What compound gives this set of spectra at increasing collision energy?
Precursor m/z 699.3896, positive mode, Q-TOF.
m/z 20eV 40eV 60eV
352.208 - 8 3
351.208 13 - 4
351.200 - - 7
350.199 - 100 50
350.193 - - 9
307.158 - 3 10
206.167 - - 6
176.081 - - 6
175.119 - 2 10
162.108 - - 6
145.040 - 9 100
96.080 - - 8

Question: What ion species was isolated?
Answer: [2M+H]+
Question: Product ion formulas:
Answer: 350.199 C20H24N5O+, 145.040 C8H5N2O+
Question: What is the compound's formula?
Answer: C20H23N5O
Question: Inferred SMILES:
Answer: CN(CC1CCN(C)C1c1cccnc1)C(=O)c1ccc2[nH]cnc2c1
Question: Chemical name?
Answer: N-methyl-N-{[(2R,3S)-1-methyl-2-(pyridin-3-yl)pyrrolidin-3-yl]methyl}-1H-1,3-benzodiazole-5-carboxamide
